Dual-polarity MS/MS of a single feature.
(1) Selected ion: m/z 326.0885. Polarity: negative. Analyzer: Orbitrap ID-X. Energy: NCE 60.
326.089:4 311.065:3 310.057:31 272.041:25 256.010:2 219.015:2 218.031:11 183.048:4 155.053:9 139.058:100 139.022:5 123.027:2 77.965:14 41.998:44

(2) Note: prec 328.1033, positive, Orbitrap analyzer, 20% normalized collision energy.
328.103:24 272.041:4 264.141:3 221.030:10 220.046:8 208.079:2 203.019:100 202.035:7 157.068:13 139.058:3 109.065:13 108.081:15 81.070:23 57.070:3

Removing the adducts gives 327.0958 from 326.0885 as [M-H]-; 327.0960 from 328.1033 as [M+H]+.
Question: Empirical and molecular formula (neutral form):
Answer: C15H21NO3S2
Question: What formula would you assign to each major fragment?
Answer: from the [M-H]- precursor, 310.057 C14H16NO3S2-; 272.041 C11H14NO3S2-; 139.058 C8H11S-; 77.965 NO2S-; 41.998 CNO-
Question: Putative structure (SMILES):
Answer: CC(C)(C)c1ccc(S(=O)(=O)NC(=O)C2CC=CCC2)s1
